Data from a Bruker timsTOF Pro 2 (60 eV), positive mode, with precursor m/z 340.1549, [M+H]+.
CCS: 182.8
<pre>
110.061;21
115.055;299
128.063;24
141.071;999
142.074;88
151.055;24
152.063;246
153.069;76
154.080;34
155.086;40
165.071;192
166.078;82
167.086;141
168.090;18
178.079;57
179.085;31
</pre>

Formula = C20H21NO4
Fragments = 165.071 C13H9+; 152.063 C12H8+; 141.071 C11H9+
Groups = carboxylic acid, amide, benzene ring
Smiles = O=C(O)C1CC(C(=O)N2CC(OCc3cccc4ccccc34)C2)C1
